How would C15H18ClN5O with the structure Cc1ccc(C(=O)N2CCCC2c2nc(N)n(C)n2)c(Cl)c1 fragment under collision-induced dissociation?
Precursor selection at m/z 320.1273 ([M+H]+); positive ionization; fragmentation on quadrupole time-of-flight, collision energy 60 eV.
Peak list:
LARGE [over 30%] at m/z 125.0158 [C7H6Cl+]	153.0107 [C8H6ClO+].
MEDIUM [5 to 30%] at m/z 89.0392 [C7H5+]	90.0467 [C7H6+]	99.0004.
SMALL [up to 5%] at m/z 78.0349 [C5H4N+]	111.0674 [C4H7N4+]	151.0996.
